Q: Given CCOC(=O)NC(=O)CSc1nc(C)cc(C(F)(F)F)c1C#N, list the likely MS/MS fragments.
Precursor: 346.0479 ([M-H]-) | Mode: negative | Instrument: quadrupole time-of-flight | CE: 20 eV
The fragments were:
abundant, > 30 %: m/z 346.050 [C13H11F3N3O3S-], 272.065, 257.000 [C10H4F3N2OS-]
less abundant, 5–30 %: m/z 240.039, 229.005 [C9H4F3N2S-], 217.005 [C8H4F3N2S-], 200.044, 105.002
low abundance, ≤ 5 %: m/z 256.015 [C10H5F3N3S-], 226.023
CCS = 175.1
